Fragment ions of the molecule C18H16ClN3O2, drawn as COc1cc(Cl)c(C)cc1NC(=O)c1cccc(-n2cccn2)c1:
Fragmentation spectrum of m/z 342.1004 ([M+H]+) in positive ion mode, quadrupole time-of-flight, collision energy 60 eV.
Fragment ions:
+++ (over 30%): 116.050 [C8H6N+] 117.047 142.053 [C9H6N2+] 143.061 [C9H7N2+] | ++ (5 to 30%): 89.039 [C7H5+] 90.034 [C6H4N+] 115.055 171.056 | + (up to 5%): 102.034 [C7H4N+]
